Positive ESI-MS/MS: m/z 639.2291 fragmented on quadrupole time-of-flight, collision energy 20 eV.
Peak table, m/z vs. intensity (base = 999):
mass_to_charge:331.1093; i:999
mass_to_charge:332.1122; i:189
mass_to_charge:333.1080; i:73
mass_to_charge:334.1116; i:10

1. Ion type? [2M+Na]+
2. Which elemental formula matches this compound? C15H20N2O3S
3. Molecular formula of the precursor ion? C30H40N4NaO6S2+
